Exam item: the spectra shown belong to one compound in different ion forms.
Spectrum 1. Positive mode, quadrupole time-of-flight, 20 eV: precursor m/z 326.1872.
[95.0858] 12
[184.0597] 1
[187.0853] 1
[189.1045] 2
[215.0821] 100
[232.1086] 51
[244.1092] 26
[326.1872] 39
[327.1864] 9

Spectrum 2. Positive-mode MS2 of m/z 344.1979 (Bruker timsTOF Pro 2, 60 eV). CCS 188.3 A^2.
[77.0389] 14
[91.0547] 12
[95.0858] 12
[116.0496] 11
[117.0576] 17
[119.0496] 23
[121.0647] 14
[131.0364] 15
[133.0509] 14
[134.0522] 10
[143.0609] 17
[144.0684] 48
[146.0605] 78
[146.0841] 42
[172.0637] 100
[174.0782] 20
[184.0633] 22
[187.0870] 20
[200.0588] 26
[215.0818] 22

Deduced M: 343.1905 from 326.1872 as [M+H-H2O]+; 343.1906 from 344.1979 as [M+H]+.
MolecularFormula: C19H25N3O3
Which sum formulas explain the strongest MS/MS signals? from the [M+H]+ precursor, 200.0588 C11H8N2O2+, 172.0637 C10H8N2O+, 146.0841 C9H10N2+, 144.0684 C9H8N2+, 119.0496 C8H7O+
Structure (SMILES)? COc1ccc(-n2nc(C(=O)NCC3(O)CCCC3C)cc2C)cc1
Exam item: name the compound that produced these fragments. N-[(1-hydroxy-2-methylcyclopentyl)methyl]-1-(4-methoxyphenyl)-5-methyl-1H-pyrazole-3-carboxamide
